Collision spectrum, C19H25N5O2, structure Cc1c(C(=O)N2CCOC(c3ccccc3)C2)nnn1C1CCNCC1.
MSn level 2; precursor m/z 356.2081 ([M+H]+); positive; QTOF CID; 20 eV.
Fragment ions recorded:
{82.066, 167; 84.081, 209; 136.077, 128; 146.061, 52; 153.078, 94; 158.097, 92; 165.103, 198; 167.119, 133; 186.128, 32; 219.150, 28; 236.152, 179; 241.171, 55; 245.130, 214; 273.141, 379; 328.203, 208; 356.209, 1000}
Collision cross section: 199.5
